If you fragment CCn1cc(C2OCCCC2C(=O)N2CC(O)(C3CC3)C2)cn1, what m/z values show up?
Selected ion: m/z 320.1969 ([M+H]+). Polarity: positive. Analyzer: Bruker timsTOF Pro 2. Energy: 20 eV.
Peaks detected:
[
• 109.076,12 <C6H9N2+>
• 140.071,16 <C7H10NO2+>
• 163.124,24 <C10H15N2+>
• 175.124,8 <C11H15N2+>
• 207.113,31 <C11H15N2O2+>
• 218.130,11 <C12H16N3O+>
• 302.187,14 <C17H24N3O2+>
• 320.197,100 <C17H26N3O3+>
]
Collision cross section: 180.9
